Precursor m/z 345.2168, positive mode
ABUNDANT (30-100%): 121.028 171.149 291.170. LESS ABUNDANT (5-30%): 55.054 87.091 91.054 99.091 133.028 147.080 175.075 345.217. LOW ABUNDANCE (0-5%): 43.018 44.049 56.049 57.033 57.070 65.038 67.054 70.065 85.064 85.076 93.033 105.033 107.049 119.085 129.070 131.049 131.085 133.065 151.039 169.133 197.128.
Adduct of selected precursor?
[M+H]+
Uncharged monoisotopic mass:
344.2100
Write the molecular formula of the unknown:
C20H28N2O3
Which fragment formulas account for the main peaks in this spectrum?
291.170 C16H23N2O3+; 171.149 C9H19N2O+; 121.028 C7H5O2+
SMILES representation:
O=C(c1ccccc1OCC1CC1)N1CCN(C2CCOCC2)CC1
Which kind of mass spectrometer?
Orbitrap ID-X
Which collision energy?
merged NCE 20/30/60
